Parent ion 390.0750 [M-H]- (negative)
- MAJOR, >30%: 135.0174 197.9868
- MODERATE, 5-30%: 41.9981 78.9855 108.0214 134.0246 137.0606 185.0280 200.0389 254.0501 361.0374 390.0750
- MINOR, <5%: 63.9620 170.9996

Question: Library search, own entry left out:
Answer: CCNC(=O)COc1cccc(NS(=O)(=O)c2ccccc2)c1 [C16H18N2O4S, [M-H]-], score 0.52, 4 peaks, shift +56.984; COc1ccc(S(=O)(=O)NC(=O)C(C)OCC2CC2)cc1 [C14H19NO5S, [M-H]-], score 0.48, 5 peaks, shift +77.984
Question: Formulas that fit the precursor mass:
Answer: C14H15F2N3O8 (-1.1 ppm), C15H16F3N3O4S (+2.3 ppm), C11H16F3N3O9 (-4.1 ppm); 83 CHNOPSFCl formulas within 5 ppm
Question: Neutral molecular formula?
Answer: C15H16F3N3O4S
Question: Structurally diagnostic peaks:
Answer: 41.9981 = cyanate
Question: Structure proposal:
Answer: CCOc1cccc(S(=O)(=O)NC(=O)C(C)n2ccc(C(F)(F)F)n2)c1
Question: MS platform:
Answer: Orbitrap ID-X
Question: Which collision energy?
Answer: NCE 45%
